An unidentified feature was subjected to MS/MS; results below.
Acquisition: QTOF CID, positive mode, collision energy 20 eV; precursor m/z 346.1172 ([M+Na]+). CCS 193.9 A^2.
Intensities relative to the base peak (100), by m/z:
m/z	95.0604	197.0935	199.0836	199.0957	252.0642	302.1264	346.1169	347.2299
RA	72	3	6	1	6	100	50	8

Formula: C18H17N3O3
Smiles: Cn1cc(COC(=O)c2nc(-c3ccccc3)oc2C2CC2)cn1
